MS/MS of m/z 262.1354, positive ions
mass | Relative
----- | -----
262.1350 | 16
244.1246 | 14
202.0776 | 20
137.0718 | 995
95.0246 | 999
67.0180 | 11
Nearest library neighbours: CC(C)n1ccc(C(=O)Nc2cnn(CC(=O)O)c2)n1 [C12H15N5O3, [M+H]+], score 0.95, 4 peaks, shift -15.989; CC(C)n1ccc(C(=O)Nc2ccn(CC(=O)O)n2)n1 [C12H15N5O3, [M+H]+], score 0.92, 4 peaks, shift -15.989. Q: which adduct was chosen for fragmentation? [M+H]+. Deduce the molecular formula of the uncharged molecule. C14H16FN3O. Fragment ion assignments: 137.0718 C7H9N2O+; 95.0246 C4H3N2O+. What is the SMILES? Cc1ccc(NC(=O)c2ccn(C(C)C)n2)c(F)c1. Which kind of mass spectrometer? Bruker timsTOF Pro 2. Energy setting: stepped 20/40/60 eV. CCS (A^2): 160.5.
